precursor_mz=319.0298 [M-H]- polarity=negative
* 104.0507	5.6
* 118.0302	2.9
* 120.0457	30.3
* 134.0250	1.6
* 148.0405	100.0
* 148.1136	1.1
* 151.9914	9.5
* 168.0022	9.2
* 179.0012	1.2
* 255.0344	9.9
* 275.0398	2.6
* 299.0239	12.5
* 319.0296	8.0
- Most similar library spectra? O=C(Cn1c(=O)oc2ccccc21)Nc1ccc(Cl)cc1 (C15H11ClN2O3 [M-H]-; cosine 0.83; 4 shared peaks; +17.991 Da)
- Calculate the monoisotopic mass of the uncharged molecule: 320.0364
- So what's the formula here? C15H10ClFN2O3
- Major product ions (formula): 299.0239 C15H8ClN2O3-, 168.0022 C8H4ClFN-, 151.9914 C7H3ClNO-, 148.0405 C8H6NO2-, 120.0457 C7H6NO-
- Which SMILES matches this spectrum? O=C(Cn1c(=O)oc2ccccc21)Nc1ccc(Cl)cc1F
- Instrument: Bruker timsTOF Pro 2
- CE: 20 eV
- CCS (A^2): 169.2
